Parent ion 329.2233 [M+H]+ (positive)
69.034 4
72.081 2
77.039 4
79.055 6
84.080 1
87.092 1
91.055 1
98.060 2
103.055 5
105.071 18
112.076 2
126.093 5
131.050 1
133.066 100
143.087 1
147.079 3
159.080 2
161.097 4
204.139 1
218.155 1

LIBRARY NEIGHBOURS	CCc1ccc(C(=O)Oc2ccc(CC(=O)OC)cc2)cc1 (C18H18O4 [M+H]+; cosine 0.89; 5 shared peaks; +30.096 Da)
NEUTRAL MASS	328.2151
FORMULA	C20H28N2O2
SMILES	O=C(C1CC1)N1CCCN(CCCc2ccc3c(c2)CCO3)CC1
INSTRUMENT	Bruker timsTOF Pro 2
COLLISION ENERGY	60 eV
CCS	174.8
